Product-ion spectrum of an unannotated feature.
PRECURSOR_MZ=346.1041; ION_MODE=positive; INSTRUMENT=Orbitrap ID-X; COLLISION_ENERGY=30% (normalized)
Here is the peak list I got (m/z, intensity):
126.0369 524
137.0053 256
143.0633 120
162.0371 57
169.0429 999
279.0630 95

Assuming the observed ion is [M+H]+, M is 346.1041 - 1.0073 = 345.0968 Da.
How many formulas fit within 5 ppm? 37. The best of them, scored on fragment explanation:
C17H19N3OS2 -0.4 ppm, 100%
C15H21FNO3PS +1.3 ppm, 100%
C14H17F2N3O3S +2.8 ppm, 100%
C14H20FN3O2S2 -3.7 ppm, 100%
Candidate C17H19N3OS2 preferred (-0.4 ppm, RDBE 10); candidates such as C14H17F2N3O3S achieve the same coverage only with more heteroatom kinds.
Here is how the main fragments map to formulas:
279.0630 C13H15N2OS2+, loss of C4H5N
169.0429 C7H9N2OS+, loss of C10H11NS
143.0633 C6H11N2S+, loss of C11H9NOS
137.0053 C7H5OS+, loss of C10H15N3S
126.0369 C6H8NS+, loss of C11H12N2OS
Pieces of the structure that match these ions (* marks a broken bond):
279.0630 *C(CC(=O)NCCc1nc(C)cs1)c1ccsc1
169.0429 *C(=O)NCCc1nc(C)cs1
143.0633 *NCCc1nc(C)cs1
137.0053 *C(=O)CC(*)c1ccsc1
Which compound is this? EiM08-39271, C17H19N3OS2, SMILES Cc1csc(CCNC(=O)CC(c2ccsc2)n2cccc2)n1.
